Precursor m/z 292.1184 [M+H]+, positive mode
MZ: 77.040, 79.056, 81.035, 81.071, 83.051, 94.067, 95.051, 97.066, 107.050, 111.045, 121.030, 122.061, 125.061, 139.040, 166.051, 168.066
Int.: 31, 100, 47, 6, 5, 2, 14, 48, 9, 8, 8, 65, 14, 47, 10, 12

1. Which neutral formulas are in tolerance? C8H17N7O3S (-0.8 ppm), C15H17NO5 (+1.5 ppm), C13H19F2NO2S (+2.3 ppm), C13H22FNOS2 (-5.4 ppm), C8H14FN7O4 (+6.8 ppm); 26 CHNOPSFCl formulas within 10 ppm
2. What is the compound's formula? C15H17NO5
3. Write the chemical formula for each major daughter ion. 122.061 C7H8NO+; 97.066 C6H9O+; 79.056 C6H7+
4. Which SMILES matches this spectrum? O=C(O)C1c2ccoc2CCN1C(=O)C1CC2CCC1O2
5. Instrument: Bruker timsTOF Pro 2
6. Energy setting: 40 eV
7. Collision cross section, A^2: 162.4
